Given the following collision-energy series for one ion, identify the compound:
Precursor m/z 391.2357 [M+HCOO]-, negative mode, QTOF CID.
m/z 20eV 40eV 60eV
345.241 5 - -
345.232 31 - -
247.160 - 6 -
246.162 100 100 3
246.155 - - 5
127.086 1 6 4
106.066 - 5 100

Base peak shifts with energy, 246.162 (C14H20N3O-) first, then 106.066 (C7H8N-) at the top of the ramp.
What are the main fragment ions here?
345.232 C19H29N4O2-, 246.162 C14H20N3O-, 106.066 C7H8N-
Which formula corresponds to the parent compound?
C19H30N4O2
Write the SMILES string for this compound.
Cc1ccc(CCNC(=O)C2CCCN(C(=O)NCC(C)C)C2)cn1
Q: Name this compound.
N1-(2-methylpropyl)-N3-[2-(6-methylpyridin-3-yl)ethyl]piperidine-1,3-dicarboxamide
